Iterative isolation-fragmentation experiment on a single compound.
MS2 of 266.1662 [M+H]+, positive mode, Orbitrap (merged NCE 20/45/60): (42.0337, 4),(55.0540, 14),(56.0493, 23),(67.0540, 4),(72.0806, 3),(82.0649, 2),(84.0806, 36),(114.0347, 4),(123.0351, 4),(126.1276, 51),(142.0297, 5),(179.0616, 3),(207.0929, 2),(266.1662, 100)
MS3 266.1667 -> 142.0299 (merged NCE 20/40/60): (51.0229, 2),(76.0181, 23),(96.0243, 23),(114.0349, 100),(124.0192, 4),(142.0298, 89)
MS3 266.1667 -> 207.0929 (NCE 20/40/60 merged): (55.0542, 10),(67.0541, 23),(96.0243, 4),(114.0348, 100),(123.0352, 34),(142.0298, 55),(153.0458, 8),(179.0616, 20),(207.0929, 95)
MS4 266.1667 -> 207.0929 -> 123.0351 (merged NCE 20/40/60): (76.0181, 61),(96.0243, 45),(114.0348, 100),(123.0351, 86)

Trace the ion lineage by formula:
C14H21FN3O+ -(C5H17FN2)-> C9H4NO+
C14H21FN3O+ -(C3H9N)-> C11H12FN2O+ -(C5H8O)-> C6H4FN2+
Formula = C14H20FN3O
Smiles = C(C)(C)N1CCC(NC(=O)c2ccc(F)cn2)CC1
